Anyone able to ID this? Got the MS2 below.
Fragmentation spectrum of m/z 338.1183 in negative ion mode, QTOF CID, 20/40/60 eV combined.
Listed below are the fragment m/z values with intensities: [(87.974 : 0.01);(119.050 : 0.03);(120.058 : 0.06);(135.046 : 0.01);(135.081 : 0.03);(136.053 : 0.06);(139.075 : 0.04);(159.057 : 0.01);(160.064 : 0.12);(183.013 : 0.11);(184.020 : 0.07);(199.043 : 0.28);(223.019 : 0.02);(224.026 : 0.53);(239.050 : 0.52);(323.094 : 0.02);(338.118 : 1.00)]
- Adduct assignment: [M-H]-
- Theoretical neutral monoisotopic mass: 339.1253
- Proposed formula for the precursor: C15H20N3O4S-
- Annotate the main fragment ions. 199.043 C9H11O3S-; 183.013 C8H7O3S-; 120.058 C6H6N3-; 119.050 C8H7O-
- What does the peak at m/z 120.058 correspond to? C6H6N3-
- Name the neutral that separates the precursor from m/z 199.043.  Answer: C6H9N3O
- Proposed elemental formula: C15H21N3O4S
- What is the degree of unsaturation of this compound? 7
- Does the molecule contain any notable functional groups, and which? methoxy; aniline nitrogen; sulfonamide; benzene ring
- Elucidated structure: COc1c(C)cc(S(=O)(=O)Nc2nnc(C(C)(C)C)o2)cc1C
- What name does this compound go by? N-(5-tert-butyl-1,3,4-oxadiazol-2-yl)-4-methoxy-3,5-dimethylbenzene-1-sulfonamide
